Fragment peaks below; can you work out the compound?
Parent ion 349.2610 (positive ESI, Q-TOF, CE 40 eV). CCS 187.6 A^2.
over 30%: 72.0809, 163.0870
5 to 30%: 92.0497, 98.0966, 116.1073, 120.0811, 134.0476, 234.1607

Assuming [M+H]+, what neutral mass results? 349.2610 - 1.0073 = 348.2537 Da.
10 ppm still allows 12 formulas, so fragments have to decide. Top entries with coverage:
C17H37N2O3P -1.3 ppm, 35%
C19H32N4O2 +3.4 ppm, 100%
C14H33ClN8 +5.9 ppm, 91%
C14H30F2N8 -7.0 ppm, 79%
C12H29FN10O +7.9 ppm, 40%
The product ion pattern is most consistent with C19H32N4O2 (mass error +3.4 ppm, RDBE 6).
Explained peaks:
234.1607 C13H20N3O+, loss of C6H13NO
163.0870 C9H11N2O+, loss of C10H22N2O
134.0476 C7H6N2O+, loss of C12H27N2O
120.0811 C8H10N+, loss of C11H23N3O2
72.0809 C4H10N+, loss of C15H23N3O2
Substructures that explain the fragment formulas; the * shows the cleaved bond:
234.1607 *C(C)(C)CNC(=O)NC(CC)c1ccncc1
163.0870 *C(=O)NC(CC)c1ccncc1
134.0476 *C(=O)NC(*)c1ccncc1
120.0811 *C(CC)c1ccncc1
Compound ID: 3-[2-(2,6-dimethylmorpholin-4-yl)-2-methylpropyl]-1-[1-(pyridin-4-yl)propyl]urea; molecular formula C19H32N4O2; SMILES C(C)C(NC(=O)NCC(C)(C)N1CC(C)OC(C)C1)c1ccncc1
